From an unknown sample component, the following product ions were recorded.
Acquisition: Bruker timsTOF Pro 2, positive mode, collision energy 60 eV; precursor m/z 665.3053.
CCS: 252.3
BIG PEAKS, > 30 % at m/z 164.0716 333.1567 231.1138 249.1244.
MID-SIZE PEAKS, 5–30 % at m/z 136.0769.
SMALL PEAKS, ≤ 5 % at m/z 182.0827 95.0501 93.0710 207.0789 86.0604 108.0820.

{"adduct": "[2M+H]+", "formula": "C16H20N4O4", "smiles": "Cc1noc(C2CC(O)CN2C(=O)c2cc(O)nc(C(C)C)c2)n1", "name": "4-[(2R,4R)-4-hydroxy-2-(3-methyl-1,2,4-oxadiazol-5-yl)pyrrolidine-1-carbonyl]-6-(propan-2-yl)pyridin-2-ol"}
